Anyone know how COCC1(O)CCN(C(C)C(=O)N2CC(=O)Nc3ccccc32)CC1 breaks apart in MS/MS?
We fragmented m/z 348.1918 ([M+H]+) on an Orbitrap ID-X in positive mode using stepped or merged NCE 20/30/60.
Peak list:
67.0542 5
79.0541 10
81.0698 5
94.0651 4
96.0807 36
122.0964 29
133.0761 6
154.1225 23
161.0709 5
172.1331 100
330.1811 8
348.1914 35
